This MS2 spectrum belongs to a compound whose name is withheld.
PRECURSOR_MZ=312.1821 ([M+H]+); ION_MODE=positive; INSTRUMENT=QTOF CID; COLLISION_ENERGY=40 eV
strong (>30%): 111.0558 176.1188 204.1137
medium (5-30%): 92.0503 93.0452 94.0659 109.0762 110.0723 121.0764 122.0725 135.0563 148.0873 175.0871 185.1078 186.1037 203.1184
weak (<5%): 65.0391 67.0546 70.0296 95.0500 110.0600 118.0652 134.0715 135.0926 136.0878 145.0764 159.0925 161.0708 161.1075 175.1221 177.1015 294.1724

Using [M+H]+, the arithmetic 312.1821 - 1.0073 gives 311.1748 Da for M.
20 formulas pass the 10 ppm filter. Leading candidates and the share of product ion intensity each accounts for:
C17H21N5O +0.7 ppm, 98%
C14H22FN5O2 -3.0 ppm, 92%
C15H26N3O2P -4.6 ppm, 90%
The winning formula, C17H21N5O, shows a +0.7 ppm deviation and RDBE 10.
Fragment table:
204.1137 C11H14N3O+, loss of C6H8N2
186.1037 C11H12N3+, loss of C6H10N2O
176.1188 C10H14N3+, loss of C7H8N2O
175.0871 C10H11N2O+, loss of C7H11N3
148.0873 C8H10N3+, loss of C9H12N2O
109.0762 C6H9N2+, loss of C11H13N3O
94.0659 C6H8N+, loss of C11H14N4O
Cleavage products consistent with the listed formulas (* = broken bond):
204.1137 *C(=O)C1CCCN(c2ccnc(C)n2)C1
176.1188 *C1CCCN(c2ccnc(C)n2)C1
109.0762 *Nc1cccc(C)n1
94.0659 *c1cccc(C)n1
Thus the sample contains N-(6-methylpyridin-2-yl)-1-(2-methylpyrimidin-4-yl)piperidine-3-carboxamide (C17H21N5O), drawn as c1(N2CCCC(C(=O)Nc3cccc(C)n3)C2)ccnc(C)n1.
